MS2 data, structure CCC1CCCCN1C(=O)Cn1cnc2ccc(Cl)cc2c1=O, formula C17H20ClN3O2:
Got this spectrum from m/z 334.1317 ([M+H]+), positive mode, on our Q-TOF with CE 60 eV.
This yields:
Mz <- c(84.082, 95.087, 98.097, 112.113, 126.129, 163.007, 166.006)
abundance <- c(57, 46, 25, 100, 32, 27, 29)
